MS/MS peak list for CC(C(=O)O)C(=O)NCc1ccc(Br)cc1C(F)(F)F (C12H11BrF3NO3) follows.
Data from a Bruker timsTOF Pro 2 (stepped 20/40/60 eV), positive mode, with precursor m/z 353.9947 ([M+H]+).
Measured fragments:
```text
158.034|13 = C8H5F3+
186.956|14 = C7H5BrF+
213.966|4 = C8H6BrFN+
236.953|100 = C8H5BrF3+
335.985|9 = C12H10BrF3NO2+
353.996|4 = C12H12BrF3NO3+
```
